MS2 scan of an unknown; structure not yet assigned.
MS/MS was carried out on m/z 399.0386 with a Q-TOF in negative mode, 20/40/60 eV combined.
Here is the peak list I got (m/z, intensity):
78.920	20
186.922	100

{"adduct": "[M-H]-", "precursor_ion": "C16H20BrN2O3S-", "fragments": "186.922 C6H4BrS-; 78.920 Br-", "formula": "C16H21BrN2O3S", "smiles": "C(=O)(CCSc1ccccc1Br)NC(C)C(=O)N1CCOCC1"}
